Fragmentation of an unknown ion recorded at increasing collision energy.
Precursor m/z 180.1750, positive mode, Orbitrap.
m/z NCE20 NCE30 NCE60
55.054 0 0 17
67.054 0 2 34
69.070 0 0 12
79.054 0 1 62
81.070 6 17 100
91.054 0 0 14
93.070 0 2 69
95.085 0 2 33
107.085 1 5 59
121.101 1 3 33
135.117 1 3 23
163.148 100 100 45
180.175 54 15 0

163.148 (C12H19+) rules the low-energy spectrum, and 81.070 (C6H9+) rules the high-energy one.
Question: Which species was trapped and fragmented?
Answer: [M+H]+
Question: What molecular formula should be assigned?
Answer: C12H21N
Question: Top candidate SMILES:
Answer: CC(N)C12CC3CC(CC(C3)C1)C2
Question: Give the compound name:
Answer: rimantadine
